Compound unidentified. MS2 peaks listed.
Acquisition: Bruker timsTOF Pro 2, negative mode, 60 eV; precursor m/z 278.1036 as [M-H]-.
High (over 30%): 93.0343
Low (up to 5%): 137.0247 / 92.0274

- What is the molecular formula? C14H17NO5
- Present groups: carboxylic acid; amide; alcohol; benzene ring
- Structure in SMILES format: O=C(O)c1ccc(OCCNC(=O)C2CC(O)C2)cc1
- Substance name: 4-(2-{[(1s,3s)-3-hydroxycyclobutyl]formamido}ethoxy)benzoic acid
